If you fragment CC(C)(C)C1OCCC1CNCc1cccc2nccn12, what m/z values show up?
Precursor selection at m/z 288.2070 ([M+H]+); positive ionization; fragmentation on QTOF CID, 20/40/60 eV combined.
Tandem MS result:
| m/z | rel. int. |
|---|---|
| 78.034 | 17 |
| 119.061 | 97 |
| 131.061 | 40 |
| 288.208 | 100 |
CCS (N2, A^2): 172.2
